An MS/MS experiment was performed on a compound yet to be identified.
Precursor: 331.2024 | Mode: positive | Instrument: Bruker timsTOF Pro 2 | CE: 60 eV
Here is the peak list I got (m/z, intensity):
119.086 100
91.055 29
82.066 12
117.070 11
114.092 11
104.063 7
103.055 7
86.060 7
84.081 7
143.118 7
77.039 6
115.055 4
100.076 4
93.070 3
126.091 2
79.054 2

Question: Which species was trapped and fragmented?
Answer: [M+H]+
Question: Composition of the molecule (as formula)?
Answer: C19H26N2O3
Question: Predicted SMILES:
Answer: C1CN(C(=O)Cc2c(C)cccc2C)CC2C1OCCN2C(C)=O
